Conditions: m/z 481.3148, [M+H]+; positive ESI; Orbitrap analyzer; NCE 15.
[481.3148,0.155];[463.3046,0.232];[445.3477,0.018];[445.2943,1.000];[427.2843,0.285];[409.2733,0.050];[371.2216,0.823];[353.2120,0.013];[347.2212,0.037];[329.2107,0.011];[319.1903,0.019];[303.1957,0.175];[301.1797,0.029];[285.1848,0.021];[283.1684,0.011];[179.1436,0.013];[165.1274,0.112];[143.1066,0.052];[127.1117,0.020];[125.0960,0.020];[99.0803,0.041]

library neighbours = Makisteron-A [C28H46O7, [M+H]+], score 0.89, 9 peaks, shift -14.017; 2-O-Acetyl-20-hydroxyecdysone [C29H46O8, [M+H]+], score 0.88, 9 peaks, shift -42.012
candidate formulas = C16H37F5N10O (+0.7 ppm), C24H44N6S2 (+1.3 ppm), C27H44O7 (-2.5 ppm), C26H45ClN4S (+4.5 ppm), C18H41ClN10O3 (+4.9 ppm); 40 CHNOPSFCl formulas within 5 ppm
formula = C27H44O7
fragments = 463.3046 C27H43O6+; 445.2943 C27H41O5+; 427.2843 C27H39O4+; 409.2733 C27H37O3+; 371.2216 C23H31O4+; 303.1957 C19H27O3+; 165.1274 C11H17O+; 143.1066 C8H15O2+
neutral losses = H2O (water) to 463.3046, H4O2 (two waters) to 445.2943
smiles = CC(C)(O)CCC(O)C(C)(O)C1CCC2(O)C3=CC(=O)C4CC(O)C(O)CC4(C)C3CCC12C
name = 20-HYDROXYECDYSONE
reported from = Rhaponticum carthamoides, Ajuga reptans, Rhaponticum integrifolium, Spinacia oleracea and 95 more
